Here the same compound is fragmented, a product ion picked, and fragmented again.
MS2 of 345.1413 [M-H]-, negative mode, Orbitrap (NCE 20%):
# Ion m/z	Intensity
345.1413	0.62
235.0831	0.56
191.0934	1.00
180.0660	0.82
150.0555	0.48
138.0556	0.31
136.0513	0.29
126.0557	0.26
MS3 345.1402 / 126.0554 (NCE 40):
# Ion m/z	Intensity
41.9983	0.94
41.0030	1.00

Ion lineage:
C13H21N4O7-, minus C7H13N3O5 gives C6H8NO2-
1. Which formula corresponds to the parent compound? C13H22N4O7
2. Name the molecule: Laninamivir
3. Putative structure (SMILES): COC(C(O)CO)C1OC(C(=O)O)=CC(N=C(N)N)C1NC(C)=O
